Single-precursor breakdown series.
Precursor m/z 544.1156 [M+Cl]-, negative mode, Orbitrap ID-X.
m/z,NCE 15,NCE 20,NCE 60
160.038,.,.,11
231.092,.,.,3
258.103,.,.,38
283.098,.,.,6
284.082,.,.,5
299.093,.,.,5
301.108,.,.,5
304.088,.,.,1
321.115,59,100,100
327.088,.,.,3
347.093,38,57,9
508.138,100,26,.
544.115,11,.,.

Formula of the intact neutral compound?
C26H19F4N5O2
Putative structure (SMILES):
c1nc(-c2ccc(-c3ccc(NC(=O)Nc4cccc(C(F)(F)F)c4)cc3F)c3c2C(=O)NC3)[nH]c1C
